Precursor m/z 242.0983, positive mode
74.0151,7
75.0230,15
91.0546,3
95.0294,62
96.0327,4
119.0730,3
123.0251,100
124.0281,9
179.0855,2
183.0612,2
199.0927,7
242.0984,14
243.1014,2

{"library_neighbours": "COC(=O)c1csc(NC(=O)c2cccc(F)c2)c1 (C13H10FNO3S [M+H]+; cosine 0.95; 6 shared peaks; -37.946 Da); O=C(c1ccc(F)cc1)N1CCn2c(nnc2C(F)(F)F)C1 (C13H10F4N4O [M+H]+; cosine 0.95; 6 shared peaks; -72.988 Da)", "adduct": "[M+H-CH3OH]+", "neutral_mass": "273.1165", "formula": "C16H16FNO2", "diagnostic_ions": "91.0546 = benzyl/tropylium", "groups": "amide; methoxy; benzene ring; aryl fluoride", "smiles": "COCc1cccc(CNC(=O)c2ccc(F)cc2)c1", "instrument": "Bruker timsTOF Pro 2", "collision_energy": "stepped 20/40/60 eV", "ccs": "150.6"}
